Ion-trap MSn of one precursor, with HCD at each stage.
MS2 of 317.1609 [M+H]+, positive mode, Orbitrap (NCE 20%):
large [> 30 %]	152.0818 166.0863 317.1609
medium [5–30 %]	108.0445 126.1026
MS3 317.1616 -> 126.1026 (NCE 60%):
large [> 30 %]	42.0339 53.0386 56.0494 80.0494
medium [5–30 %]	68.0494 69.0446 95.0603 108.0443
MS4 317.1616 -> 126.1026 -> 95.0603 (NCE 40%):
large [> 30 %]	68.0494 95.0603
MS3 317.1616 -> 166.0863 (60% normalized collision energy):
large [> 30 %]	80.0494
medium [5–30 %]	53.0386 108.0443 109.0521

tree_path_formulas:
C16H21N4O3+ -(C10H9NO3)-> C6H12N3+ -(CH5N)-> C5H7N2+
C16H21N4O3+ -(C7H9N3O)-> C9H12NO2+
Formula	C16H20N4O3
Smiles	CCc1nn(C)cc1NC(=O)Nc1ccc2c(c1)OC(C)(C)O2
